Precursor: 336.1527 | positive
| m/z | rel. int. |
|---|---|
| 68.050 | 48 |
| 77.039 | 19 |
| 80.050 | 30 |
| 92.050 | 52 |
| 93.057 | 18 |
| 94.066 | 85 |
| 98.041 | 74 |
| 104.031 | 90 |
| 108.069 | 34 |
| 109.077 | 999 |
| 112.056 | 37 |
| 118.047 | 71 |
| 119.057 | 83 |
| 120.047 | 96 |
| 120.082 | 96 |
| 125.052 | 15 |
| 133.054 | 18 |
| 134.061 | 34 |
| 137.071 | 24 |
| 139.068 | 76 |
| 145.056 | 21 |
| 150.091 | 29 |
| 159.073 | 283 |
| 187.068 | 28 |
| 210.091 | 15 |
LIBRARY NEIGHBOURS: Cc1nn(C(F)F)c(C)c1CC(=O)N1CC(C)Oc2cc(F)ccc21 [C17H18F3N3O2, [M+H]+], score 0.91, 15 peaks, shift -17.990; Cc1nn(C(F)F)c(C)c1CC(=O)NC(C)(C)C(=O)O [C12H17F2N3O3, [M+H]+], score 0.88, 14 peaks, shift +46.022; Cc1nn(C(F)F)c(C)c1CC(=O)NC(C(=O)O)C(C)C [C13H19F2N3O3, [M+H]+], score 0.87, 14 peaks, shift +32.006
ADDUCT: [M+H]+
CANDIDATE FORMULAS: C17H19F2N3O2 (+2.7 ppm), C10H22N7O4P (-5.0 ppm), C12H20ClF2N7 (+5.2 ppm), C14H23F2N3O2S (-7.4 ppm), C8H23ClFN7O4 (-8.9 ppm); 45 CHNOPSFCl formulas within 10 ppm
FORMULA: C17H19F2N3O2
FRAGMENTS: 159.073 C7H9F2N2+, 94.066 C6H8N+, 92.050 C6H6N+
RDBE: 9
SMILES: Cc1nn(C(F)F)c(C)c1CC(=O)N1c2ccccc2OCC1C
NAME: 2-[1-(difluoromethyl)-3,5-dimethyl-1H-pyrazol-4-yl]-1-(3-methyl-3,4-dihydro-2H-1,4-benzoxazin-4-yl)ethan-1-one
INSTRUMENT: Bruker timsTOF Pro 2
COLLISION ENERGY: 60 eV
CCS: 177.3
